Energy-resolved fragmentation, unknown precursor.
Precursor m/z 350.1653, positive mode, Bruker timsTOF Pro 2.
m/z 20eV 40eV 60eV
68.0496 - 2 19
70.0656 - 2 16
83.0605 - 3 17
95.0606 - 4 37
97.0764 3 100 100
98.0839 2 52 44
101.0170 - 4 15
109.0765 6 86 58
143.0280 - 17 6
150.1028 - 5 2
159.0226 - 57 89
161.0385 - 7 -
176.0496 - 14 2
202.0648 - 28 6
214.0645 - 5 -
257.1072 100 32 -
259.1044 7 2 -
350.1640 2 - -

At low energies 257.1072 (C10H17N4O2S+) dominates the spectrum; 97.0764 (C5H9N2+) does so at high energies.
Precursor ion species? [M+H]+
Annotated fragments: 257.1072 C10H17N4O2S+; 202.0648 C7H12N3O2S+; 159.0226 C5H7N2O2S+; 143.0280 C5H7N2OS+; 109.0765 C6H9N2+; 101.0170 C3H5N2S+; 98.0839 C5H10N2+; 97.0764 C5H9N2+
What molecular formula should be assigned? C16H23N5O2S
Structure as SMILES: Cc1nc(S(=O)(=O)N2CCN(CCc3ccncc3)CC2)cn1C
What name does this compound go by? 1-[(1,2-dimethyl-1H-imidazol-4-yl)sulfonyl]-4-[2-(pyridin-4-yl)ethyl]piperazine
